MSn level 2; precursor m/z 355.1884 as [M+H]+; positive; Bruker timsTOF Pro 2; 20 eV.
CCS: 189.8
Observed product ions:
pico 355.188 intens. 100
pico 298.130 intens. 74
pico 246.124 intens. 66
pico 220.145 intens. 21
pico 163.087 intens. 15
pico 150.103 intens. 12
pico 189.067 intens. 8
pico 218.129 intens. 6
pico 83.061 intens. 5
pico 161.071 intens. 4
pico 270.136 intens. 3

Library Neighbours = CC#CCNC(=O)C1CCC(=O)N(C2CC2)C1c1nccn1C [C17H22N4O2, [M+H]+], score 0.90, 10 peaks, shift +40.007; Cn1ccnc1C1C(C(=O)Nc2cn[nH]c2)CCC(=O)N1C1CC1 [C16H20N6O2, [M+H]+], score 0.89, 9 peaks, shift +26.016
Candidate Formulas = C15H31O7P (+1.1 ppm), C18H22N6O2 (+2.0 ppm), C17H27ClN4O2 (-3.2 ppm), C23H22N4 (-9.4 ppm); 51 CHNOPSFCl formulas within 10 ppm
Formula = C18H22N6O2
Fragments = 298.130 C15H16N5O2+; 246.124 C13H16N3O2+; 220.145 C12H18N3O+; 218.129 C12H16N3O+; 189.067 C10H9N2O2+; 163.087 C9H11N2O+; 150.103 C8H12N3+; 83.061 C4H7N2+
Groups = amide; lactam; imidazole; pyrimidine
Smiles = Cc1ncc(NC(=O)C2CCC(=O)N(C3CC3)C2c2nccn2C)cn1
